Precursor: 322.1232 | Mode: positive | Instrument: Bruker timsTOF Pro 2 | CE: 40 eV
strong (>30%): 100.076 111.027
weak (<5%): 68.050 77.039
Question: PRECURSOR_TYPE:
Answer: [M+H]+
Question: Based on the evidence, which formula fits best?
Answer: C15H19N3O3S
Question: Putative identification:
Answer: 1-[(2R,4R)-4-methoxy-2-(3-methyl-1,2,4-oxadiazol-5-yl)pyrrolidin-1-yl]-2-(thiophen-3-yl)propan-1-one
Question: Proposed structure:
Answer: COC1CC(c2nc(C)no2)N(C(=O)C(C)c2ccsc2)C1
